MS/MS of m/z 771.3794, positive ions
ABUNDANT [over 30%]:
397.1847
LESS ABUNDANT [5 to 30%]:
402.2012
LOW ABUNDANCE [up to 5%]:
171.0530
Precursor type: [2M+Na]+. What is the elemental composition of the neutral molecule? C19H26N4O4. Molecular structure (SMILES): O(C)c1ccccc1-c1noc(C(C)NC(=O)N2CCC(C(C)O)CC2)n1. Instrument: Bruker timsTOF Pro 2. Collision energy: 40 eV. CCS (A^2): 269.9.
